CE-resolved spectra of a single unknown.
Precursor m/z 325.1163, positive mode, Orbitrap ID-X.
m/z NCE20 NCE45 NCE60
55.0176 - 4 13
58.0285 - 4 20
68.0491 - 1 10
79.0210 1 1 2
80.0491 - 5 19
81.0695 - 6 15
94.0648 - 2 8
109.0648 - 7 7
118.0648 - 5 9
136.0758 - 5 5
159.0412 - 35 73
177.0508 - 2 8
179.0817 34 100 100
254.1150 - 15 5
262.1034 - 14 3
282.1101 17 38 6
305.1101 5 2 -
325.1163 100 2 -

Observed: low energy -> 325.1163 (C16H16F3N2O2+) base peak; high energy -> 179.0817 (C9H11N2O2+) base peak.
{"adduct": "[M+H]+", "formula": "C16H15F3N2O2", "smiles": "N1C(=O)N(C)C2=C(C(=O)CCC2)C1c1cccc(C(F)(F)F)c1", "name": "1-methyl-4-[3-(trifluoromethyl)phenyl]-4,6,7,8-tetrahydroquinazoline-2,5(1H,3H)-dione"}
